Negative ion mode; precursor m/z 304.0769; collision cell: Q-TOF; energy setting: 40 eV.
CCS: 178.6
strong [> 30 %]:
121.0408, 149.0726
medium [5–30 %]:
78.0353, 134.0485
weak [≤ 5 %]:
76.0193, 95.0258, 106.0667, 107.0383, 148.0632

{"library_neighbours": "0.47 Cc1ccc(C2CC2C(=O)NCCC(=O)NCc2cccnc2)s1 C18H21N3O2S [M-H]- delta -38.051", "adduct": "[M-H]-", "candidate_formulas": "C14H15N3O3S (+2.5 ppm), C11H14ClF2N5O (-4.3 ppm), C17H11F4N (+4.6 ppm), C9H22Cl2N3O2P (+4.9 ppm); 52 CHNOPSFCl formulas within 10 ppm", "formula": "C14H15N3O3S", "precursor_ion": "C14H14N3O3S-", "smiles": "CCN(CCc1nccs1)C(=O)c1ccc(C(=O)O)cn1"}
